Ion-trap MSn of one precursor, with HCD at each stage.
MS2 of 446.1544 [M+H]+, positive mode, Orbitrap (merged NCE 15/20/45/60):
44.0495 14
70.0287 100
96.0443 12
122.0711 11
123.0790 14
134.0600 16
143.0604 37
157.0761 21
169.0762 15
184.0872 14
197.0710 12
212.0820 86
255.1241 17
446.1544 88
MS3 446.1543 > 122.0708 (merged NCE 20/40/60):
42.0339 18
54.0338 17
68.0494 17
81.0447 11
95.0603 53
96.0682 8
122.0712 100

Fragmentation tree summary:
C20H19F3N7O2+ -(C14H11F3N4O2)-> C6H8N3+
Which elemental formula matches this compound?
C20H18F3N7O2
Putative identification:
Acrizanib
Annotated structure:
CNCc1cc(Oc2ccc3c(ccn3C(=O)Nc3cc(C(F)(F)F)n(C)n3)c2)ncn1
